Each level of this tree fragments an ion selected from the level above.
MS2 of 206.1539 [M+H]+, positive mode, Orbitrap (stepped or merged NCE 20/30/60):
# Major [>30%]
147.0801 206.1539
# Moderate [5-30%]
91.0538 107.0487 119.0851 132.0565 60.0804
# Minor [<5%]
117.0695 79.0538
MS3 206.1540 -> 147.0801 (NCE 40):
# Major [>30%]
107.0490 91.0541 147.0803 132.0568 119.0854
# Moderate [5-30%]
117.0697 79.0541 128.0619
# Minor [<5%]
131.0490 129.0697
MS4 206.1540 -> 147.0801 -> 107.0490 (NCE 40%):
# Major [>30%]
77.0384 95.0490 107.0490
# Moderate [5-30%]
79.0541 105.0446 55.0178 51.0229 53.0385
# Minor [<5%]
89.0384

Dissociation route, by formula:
C13H20NO+ -(C3H9N)-> C10H11O+ -(C3H4)-> C7H7O+
formula	C13H19NO
smiles	CCCNC1CCc2c(O)cccc2C1
